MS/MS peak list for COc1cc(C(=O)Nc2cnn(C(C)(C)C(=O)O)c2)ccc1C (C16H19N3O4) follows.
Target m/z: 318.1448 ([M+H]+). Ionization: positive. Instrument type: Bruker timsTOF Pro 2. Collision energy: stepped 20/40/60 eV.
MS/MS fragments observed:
 mass/charge    Abundance
      77.039           76
      82.041           22
      91.055          373
     105.034           28
     106.042           39
     108.058           29
     110.036           32
     121.065          215
     123.081           40
     149.060         1000
     160.077           21
     215.082           21
     232.109          285
     272.140          702
     318.145          595
CCS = 184.5
